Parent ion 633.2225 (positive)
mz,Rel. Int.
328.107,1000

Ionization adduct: [2M+Na]+
Give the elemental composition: C15H16FN3O3
Molecular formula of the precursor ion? C30H32F2N6NaO6+
Fragment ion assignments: 328.107 C15H16FN3NaO3+
MS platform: Bruker timsTOF Pro 2
Which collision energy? stepped 20/40/60 eV
CCS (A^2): 234.8
